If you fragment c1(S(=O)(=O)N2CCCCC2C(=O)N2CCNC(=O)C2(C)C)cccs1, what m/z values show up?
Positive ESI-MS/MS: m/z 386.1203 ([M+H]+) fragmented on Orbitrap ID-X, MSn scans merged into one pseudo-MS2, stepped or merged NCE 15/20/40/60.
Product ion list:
m/z 146.9567(100) C4H3O2S2+|230.0304(97) C9H12NO2S2+|98.9898(39)|82.9949(19) C4H3S+|55.0178(13) C3H3O+|358.1254(7) C15H24N3O3S2+|70.9949(6)|386.1207(5) C16H24N3O4S2+|44.9793(5)|111.0011(4)|166.0685(4)
